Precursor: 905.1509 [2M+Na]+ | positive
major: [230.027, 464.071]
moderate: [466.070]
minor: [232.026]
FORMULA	C21H19N3O4S2
INSTRUMENT	Bruker timsTOF Pro 2
COLLISION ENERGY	40 eV
CCS	268.7
